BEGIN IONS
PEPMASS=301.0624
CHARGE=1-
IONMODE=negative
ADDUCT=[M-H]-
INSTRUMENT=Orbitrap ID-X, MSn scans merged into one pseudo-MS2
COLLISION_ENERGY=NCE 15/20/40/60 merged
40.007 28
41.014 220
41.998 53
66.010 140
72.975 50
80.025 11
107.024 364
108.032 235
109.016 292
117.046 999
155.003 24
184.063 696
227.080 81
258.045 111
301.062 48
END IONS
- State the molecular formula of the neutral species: C11H10N8OS
- Assigned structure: O=C(CSc1nnnn1-c1ccccc1)Nc1ncn[nH]1
